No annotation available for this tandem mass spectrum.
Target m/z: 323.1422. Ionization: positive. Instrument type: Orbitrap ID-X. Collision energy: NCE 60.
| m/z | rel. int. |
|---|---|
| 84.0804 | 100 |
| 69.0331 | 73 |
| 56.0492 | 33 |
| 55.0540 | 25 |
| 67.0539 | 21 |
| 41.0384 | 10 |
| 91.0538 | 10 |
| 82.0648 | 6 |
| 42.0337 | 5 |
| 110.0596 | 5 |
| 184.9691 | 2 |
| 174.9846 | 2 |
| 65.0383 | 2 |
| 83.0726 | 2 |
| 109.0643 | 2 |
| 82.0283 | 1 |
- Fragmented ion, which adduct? [M+H]+
- Formula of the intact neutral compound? C16H22N2O3S
- Output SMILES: c1(C)ccccc1S(=O)(=O)NC1CCN(C(=O)C2CC2)CC1
